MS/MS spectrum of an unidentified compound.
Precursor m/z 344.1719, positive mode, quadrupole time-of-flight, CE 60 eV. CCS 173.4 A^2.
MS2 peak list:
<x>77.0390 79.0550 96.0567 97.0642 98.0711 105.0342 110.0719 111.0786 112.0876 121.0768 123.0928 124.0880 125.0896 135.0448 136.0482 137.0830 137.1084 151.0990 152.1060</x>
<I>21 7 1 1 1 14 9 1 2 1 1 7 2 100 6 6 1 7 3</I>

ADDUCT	[M+H]+
FORMULA	C17H21N5O3
SMILES	CCc1nnc2n1CCN(CC(=O)NCc1ccc3c(c1)OCO3)C2
